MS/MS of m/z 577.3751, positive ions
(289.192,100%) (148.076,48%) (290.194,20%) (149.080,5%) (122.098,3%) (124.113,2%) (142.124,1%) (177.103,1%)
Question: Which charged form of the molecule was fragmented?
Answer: [2M+H]+
Question: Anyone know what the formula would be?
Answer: C17H24N2O2
Question: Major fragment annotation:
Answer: 289.192 C17H25N2O2+, 148.076 C9H10NO+
Question: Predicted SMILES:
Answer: O=C(NCC12CCCC1OCC2)c1cc2c([nH]1)CCCC2
Question: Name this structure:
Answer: rac-N-{[(3aR,6aR)-hexahydro-2H-cyclopenta[b]furan-3a-yl]methyl}-4,5,6,7-tetrahydro-1H-indole-2-carboxamide
Question: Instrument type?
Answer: Bruker timsTOF Pro 2
Question: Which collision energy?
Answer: 20/40/60 eV combined
Question: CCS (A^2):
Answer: 250.2
